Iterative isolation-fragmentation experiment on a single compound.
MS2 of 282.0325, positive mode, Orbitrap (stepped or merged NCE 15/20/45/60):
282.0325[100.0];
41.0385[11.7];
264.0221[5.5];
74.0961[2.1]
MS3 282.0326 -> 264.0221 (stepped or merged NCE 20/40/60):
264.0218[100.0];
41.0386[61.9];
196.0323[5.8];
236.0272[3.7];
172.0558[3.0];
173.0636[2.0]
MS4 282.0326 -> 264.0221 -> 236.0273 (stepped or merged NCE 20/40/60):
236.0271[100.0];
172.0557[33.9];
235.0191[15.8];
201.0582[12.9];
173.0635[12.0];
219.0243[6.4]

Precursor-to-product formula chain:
C13H10ClFNO3+ -(H2O)-> C13H8ClFNO2+ -(CO)-> C12H8ClFNO+
Question: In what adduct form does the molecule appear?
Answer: [M+H]+
Question: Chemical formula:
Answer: C13H9ClFNO3
Question: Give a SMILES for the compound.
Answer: O=C(O)c1cn(C2CC2)c2cc(Cl)c(F)cc2c1=O
